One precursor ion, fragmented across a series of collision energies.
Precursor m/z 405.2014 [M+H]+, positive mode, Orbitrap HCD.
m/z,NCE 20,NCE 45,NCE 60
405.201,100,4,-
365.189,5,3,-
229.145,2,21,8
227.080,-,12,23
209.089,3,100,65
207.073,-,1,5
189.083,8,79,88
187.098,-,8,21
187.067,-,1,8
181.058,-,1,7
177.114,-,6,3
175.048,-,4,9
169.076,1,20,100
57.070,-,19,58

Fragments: 229.145 C13H17N4+; 227.080 C11H10F3N2+; 209.089 C11H11F2N2+; 189.083 C11H10FN2+; 187.098 C10H11N4+; 57.070 C4H9+
Formula: C20H23F3N6
Smiles: N1(c2ncccc2C(F)(F)F)CCC(c2nnc3ccc(C(C)(C)C)nn23)CC1
